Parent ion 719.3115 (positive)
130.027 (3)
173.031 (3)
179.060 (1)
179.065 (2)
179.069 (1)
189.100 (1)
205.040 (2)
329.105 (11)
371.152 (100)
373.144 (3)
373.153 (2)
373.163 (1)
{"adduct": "[2M+Na]+", "formula": "C17H24N4O2S", "groups": "urea; pyridine; thiazole", "smiles": "Cc1cnc(C(C)(C)NC(=O)NCc2cccnc2OC(C)C)s1", "name": "3-[2-(5-methyl-1,3-thiazol-2-yl)propan-2-yl]-1-{[2-(propan-2-yloxy)pyridin-3-yl]methyl}urea", "instrument": "Bruker timsTOF Pro 2", "collision_energy": "20/40/60 eV combined", "ccs": "264.4"}
